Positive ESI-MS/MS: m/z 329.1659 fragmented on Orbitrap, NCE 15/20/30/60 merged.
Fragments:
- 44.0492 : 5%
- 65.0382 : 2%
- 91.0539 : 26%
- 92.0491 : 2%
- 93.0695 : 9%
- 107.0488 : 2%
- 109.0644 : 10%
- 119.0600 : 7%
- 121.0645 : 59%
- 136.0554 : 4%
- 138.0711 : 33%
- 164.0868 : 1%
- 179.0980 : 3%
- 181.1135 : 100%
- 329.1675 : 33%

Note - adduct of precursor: [M+H]+. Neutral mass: 328.1587. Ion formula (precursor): C19H22FN2O2+. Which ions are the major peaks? 181.1135 C10H14FN2+, 138.0711 C8H9FN+, 136.0554 C8H7FN+, 121.0645 C8H9O+, 109.0644 C7H9O+, 93.0695 C7H9+, 91.0539 C7H7+, 44.0492 C2H6N+. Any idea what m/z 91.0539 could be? C7H7+. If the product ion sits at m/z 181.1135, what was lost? C9H8O2. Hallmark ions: 91.0539 = benzyl/tropylium. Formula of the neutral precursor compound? C19H21FN2O2. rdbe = 10. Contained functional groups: amide; methoxy; aniline nitrogen; benzene ring; piperazine; aryl fluoride. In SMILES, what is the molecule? COc1ccccc1CC(=O)N1CCN(c2ccc(F)cc2)CC1.
